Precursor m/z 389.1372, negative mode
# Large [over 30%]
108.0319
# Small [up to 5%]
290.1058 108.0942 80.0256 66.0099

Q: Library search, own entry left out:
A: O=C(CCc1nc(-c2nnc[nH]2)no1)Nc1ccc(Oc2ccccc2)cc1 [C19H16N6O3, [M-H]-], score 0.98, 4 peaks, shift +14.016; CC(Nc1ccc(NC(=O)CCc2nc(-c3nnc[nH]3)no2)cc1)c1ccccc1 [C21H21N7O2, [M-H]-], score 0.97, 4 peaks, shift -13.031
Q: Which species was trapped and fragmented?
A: [M-H]-
Q: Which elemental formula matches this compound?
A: C20H18N6O3
Q: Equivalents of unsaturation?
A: 15
Q: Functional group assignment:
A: amide, benzene ring
Q: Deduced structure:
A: Cc1cccc(Oc2cccc(NC(=O)CCc3nc(-c4nnc[nH]4)no3)c2)c1
Q: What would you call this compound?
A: N-[3-(3-methylphenoxy)phenyl]-3-[3-(4H-1,2,4-triazol-3-yl)-1,2,4-oxadiazol-5-yl]propanamide
Q: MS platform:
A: Bruker timsTOF Pro 2
Q: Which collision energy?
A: stepped 20/40/60 eV
Q: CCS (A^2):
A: 194.6
